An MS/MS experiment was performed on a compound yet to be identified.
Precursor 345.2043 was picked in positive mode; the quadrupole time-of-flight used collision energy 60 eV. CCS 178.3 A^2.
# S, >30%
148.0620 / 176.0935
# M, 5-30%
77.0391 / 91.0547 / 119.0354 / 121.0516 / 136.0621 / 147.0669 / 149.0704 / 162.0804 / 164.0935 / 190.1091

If [M+H]+ is correct, the neutral compound is 345.2043 - 1.0073 = 344.1970 Da.
formula_candidates=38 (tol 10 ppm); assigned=C17H24N6O2; error=+2.8 ppm; rdbe=9
Product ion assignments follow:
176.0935 C8H10N5+, loss of C9H15NO2
149.0704 C8H9N2O+, loss of C9H16N4O
148.0620 C6H6N5+, loss of C11H19NO2
136.0621 C5H6N5+, loss of C12H19NO2; protonated adenine
121.0516 C5H5N4+, loss of C12H20N2O2
119.0354 C5H3N4+, loss of C12H22N2O2
91.0547 C7H7+, loss of C10H18N6O2
Substructures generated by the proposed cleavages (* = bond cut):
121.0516 *c1ncnc2c1ncn2*
119.0354 *c1ncnc2c1ncn2*
Structure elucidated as n1cnc2c(ncn2CC)c1N1CCC(C2OCCC2C(N)=O)CC1; its formula is C17H24N6O2.
